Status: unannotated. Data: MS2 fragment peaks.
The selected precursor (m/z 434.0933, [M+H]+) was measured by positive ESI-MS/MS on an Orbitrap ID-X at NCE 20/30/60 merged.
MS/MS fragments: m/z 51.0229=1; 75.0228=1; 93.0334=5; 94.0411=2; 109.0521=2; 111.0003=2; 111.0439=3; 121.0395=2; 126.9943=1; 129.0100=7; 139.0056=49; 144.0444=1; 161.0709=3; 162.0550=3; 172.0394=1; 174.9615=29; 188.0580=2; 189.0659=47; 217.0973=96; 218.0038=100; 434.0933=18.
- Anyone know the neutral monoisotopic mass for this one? 433.0863
- Assign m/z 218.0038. C8H9ClNO2S+
- What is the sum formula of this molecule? C20H20ClN3O4S
- Equivalents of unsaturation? 12
- Which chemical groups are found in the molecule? sulfonamide; benzene ring; aryl chloride
- Top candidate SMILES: CCOc1ccc(-c2ccc(OCCNS(=O)(=O)c3ccccc3Cl)nn2)cc1
